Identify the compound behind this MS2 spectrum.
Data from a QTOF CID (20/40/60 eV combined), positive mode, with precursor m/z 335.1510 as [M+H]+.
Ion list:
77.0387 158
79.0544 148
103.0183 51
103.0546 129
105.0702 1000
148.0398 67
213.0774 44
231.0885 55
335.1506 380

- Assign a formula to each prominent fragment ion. 148.0398 C8H6NO2+, 105.0702 C8H9+, 103.0546 C8H7+, 79.0544 C6H7+, 77.0387 C6H5+
- Fragment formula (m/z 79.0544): C6H7+
- The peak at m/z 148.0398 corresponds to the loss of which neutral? C11H13N3
- What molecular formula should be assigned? C19H18N4O2
- IHD? 13
- Which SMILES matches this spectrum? NC(=O)c1ccc(C(=O)Nc2ccnn2CCc2ccccc2)cc1
